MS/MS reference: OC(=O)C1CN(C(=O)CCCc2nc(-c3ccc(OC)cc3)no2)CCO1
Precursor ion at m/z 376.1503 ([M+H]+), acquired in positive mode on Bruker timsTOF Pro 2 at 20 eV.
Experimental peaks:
[182.082, 82] (C9H12NO3+)
[200.093, 204] (C9H14NO4+)
[228.088, 1000]
[245.093, 33] (C13H13N2O3+)
[376.151, 72] (C18H22N3O6+)
Collision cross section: 186.9
